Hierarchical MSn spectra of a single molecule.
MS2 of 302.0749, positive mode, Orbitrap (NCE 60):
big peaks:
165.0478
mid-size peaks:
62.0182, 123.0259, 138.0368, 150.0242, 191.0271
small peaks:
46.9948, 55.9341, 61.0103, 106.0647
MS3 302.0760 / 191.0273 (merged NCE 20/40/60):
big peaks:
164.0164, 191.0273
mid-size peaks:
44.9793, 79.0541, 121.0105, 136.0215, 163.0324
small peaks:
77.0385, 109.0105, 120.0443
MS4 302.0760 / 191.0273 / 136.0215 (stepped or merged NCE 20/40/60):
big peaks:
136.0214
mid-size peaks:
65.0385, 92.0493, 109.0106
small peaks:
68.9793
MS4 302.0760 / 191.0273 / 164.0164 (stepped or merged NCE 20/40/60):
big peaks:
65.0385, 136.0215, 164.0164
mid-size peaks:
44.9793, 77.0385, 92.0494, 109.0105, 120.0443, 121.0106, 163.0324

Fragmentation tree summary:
C15H13FN3OS+, minus C6H6FN gives C9H7N2OS+, minus C2HNO gives C7H6NS+
C15H13FN3OS+, minus C6H6FN gives C9H7N2OS+, minus CHN gives C8H6NOS+
adduct: [M+H]+
formula: C15H12FN3OS
smiles: Cc1ccc2nc(NC(=O)Nc3ccc(F)cc3)sc2c1
name: 1-(4-fluorophenyl)-3-(6-methyl-1,3-benzothiazol-2-yl)urea
